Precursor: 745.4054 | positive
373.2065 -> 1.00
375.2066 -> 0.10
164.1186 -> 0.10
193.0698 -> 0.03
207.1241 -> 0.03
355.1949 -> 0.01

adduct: [2M+H]+
neutral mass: 372.1984
formula: C20H28N4OS
fragments: 373.2065 C20H29N4OS+, 193.0698 C11H13OS+, 164.1186 C9H14N3+
smiles: O=C(NCCc1nnc2n1CCCCC2)c1cc2c(s1)CCCCCC2
instrument: Bruker timsTOF Pro 2
collision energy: stepped 20/40/60 eV
ccs: 272.1
